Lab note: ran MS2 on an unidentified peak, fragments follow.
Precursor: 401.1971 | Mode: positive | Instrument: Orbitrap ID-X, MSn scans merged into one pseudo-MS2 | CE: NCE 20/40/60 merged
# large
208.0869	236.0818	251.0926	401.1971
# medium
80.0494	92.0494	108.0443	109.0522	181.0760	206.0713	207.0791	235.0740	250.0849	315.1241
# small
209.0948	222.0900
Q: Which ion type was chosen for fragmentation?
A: [M+H]+
Q: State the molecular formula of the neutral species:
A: C24H24N4O2
Q: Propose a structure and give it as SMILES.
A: c1cccc2nc(Nc3ccc(OCC)cc3)c(Nc3ccc(OCC)cc3)nc12
